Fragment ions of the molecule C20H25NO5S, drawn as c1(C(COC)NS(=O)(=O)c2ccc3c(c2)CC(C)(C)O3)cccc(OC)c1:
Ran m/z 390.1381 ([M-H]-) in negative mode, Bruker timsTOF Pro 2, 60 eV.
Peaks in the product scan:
63.9625/3 = O2S-
118.0295/6
146.0729/10 = C10H10O-
147.0810/74 = C10H11O-
162.0681/5 = C10H10O2-
163.0758/5 = C10H11O2-
211.0441/100 = C10H11O3S-
Collision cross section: 194.2
